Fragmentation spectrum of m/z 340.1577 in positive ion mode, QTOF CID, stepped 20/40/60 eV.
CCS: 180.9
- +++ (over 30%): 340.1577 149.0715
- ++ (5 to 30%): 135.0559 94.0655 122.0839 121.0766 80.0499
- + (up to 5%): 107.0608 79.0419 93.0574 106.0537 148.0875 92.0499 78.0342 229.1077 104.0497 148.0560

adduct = [M+H]+
formula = C18H18FN5O
smiles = Cc1c(NC(=O)c2ccc(N(C)C)nc2)cnn1-c1ccccc1F
